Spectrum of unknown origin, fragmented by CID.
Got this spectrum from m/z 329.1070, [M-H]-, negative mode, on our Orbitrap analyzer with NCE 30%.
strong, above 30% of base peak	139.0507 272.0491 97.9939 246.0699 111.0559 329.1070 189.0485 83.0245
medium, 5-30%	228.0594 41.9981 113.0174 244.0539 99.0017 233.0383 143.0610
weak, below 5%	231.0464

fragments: 272.0491 C13H10N3O2S-, 246.0699 C12H12N3OS-, 228.0594 C12H10N3S-, 189.0485 C10H9N2S-, 139.0507 C6H7N2O2-, 111.0559 C5H7N2O-, 97.9939 C3H2N2S-, 83.0245 C3H3N2O-
formula: C16H18N4O2S
smiles: c1c(C(=O)NCC(=O)NCC=C)cccc1-n1ccnc1SC
